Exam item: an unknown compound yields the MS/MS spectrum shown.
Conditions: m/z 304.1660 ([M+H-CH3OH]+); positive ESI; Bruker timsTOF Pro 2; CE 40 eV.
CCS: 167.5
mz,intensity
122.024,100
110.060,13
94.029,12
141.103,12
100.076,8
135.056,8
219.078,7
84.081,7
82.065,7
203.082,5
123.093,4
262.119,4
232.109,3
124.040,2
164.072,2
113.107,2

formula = C17H25N3O4
name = 2-(methoxymethyl)-N-methyl-1-[2-(propan-2-yloxy)pyridine-3-carbonyl]pyrrolidine-2-carboxamide
smiles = CNC(=O)C1(COC)CCCN1C(=O)c1cccnc1OC(C)C
